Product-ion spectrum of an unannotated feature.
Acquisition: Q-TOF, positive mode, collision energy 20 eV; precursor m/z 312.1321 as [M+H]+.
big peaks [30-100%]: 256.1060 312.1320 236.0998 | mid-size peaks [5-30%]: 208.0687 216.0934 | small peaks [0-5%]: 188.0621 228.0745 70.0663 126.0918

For [M+H]+ the neutral molecule weighs 312.1321 - 1.0073 = 311.1248.
36 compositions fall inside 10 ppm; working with C15H16F3N3O (+0.9 ppm; RDBE 8).
Annotated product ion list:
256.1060 C12H13F3N3+, loss of C3H4O
236.0998 C12H12F2N3+, loss of C3H5FO
216.0934 C12H11FN3+, loss of C3H6F2O
Substructures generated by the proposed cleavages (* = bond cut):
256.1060 *N1CCC(Nc2ccc(C(F)(F)F)c(C#N)c2)C1
Annotation: CCC(=O)N1CCC(Nc2ccc(C(F)(F)F)c(C#N)c2)C1, C15H16F3N3O
